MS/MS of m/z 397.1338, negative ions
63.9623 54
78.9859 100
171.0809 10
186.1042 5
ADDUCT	[M-H]-
FORMULA	C20H22N4O3S
SMILES	c1ccccc1-c1c(C)nn(C)c1NC(=O)Nc1ccc(CS(C)(=O)=O)cc1
INSTRUMENT	Orbitrap ID-X
COLLISION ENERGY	NCE 60%
